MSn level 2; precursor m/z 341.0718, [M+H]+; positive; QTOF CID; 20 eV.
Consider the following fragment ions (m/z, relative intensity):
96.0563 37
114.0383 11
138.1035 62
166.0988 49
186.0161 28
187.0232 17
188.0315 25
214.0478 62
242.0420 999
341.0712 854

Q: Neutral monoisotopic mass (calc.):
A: 340.0639
Q: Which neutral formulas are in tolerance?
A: C11H15F3N4OS2 (+1.7 ppm), C13H13F5N2OS (-6.9 ppm), C12H18Cl2F4O2 (+7.4 ppm), C9H14F5N2O4P (+10.0 ppm); 114 CHNOPSFCl formulas within 10 ppm
Q: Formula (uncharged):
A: C11H15F3N4OS2
Q: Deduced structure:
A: CC(Sc1nnc(N2CCCC2)s1)C(=O)NCC(F)(F)F
